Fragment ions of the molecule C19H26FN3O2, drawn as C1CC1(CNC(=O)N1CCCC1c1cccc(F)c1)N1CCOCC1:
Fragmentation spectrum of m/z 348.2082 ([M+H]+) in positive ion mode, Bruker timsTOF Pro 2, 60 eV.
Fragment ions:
86.0604	47
109.0452	999
111.0920	84
112.0760	351
128.0624	49
129.0700	106
133.0455	44
134.0528	150
140.1076	104
147.0605	92
149.0766	393
183.1137	45
